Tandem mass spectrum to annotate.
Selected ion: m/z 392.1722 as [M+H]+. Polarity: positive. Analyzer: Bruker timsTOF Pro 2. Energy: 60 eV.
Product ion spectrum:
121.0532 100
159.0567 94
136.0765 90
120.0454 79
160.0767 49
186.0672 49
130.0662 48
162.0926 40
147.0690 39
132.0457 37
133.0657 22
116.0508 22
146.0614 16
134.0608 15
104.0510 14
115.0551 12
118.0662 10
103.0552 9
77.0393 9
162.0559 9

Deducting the [M+H]+ adduct from the precursor gives 392.1722 - 1.0073 = 391.1649 Da.
Entry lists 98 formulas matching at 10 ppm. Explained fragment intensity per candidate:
C21H21N5O3 +1.2 ppm, 100%
C18H22FN5O4 -1.7 ppm, 100%
C19H26N3O4P -3.0 ppm, 100%
Equal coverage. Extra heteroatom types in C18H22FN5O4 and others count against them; C21H21N5O3 stands (+1.2 ppm, RDBE 14).
Going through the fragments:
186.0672 C10H8N3O+, loss of C11H14N2O2
162.0926 C10H12NO+, loss of C11H10N4O2
160.0767 C10H10NO+, loss of C11H12N4O2
159.0567 C9H7N2O+, loss of C12H15N3O2
136.0765 C8H10NO+, loss of C13H12N4O2
133.0657 C9H9O+, loss of C12H13N5O2
132.0457 C8H6NO+, loss of C13H16N4O2
130.0662 C9H8N+, loss of C12H14N4O3
120.0454 C7H6NO+, loss of C14H16N4O2
Give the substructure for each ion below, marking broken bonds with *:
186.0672 *C(=O)c1ccccc1Cn1cncn1
160.0767 *c1ccccc1N1CCC(*)C1=O
136.0765 *CN(*)c1ccccc1OC
132.0457 *Cc1ccccc1C(=O)N*
The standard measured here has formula C21H21N5O3 and structure COc1ccccc1N1CCC(NC(=O)c2ccccc2Cn2cncn2)C1=O.
